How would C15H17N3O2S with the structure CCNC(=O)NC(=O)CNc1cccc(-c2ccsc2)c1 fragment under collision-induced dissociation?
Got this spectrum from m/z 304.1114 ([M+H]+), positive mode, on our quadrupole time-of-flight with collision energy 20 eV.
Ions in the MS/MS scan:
**High** 188.054 [C11H10NS+]; 259.054 [C13H11N2O2S+]
**Mid** 129.067 [C5H9N2O2+]; 190.052; 233.075 [C12H13N2OS+]
Ion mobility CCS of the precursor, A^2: 177.2
